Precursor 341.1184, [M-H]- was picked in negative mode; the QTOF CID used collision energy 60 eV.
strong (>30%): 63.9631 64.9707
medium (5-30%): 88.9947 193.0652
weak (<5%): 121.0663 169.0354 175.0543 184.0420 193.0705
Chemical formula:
C15H22N2O5S
Structure, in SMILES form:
Cc1cc(C(=O)O)cc(S(=O)(=O)NCCN2CCOCC2)c1C
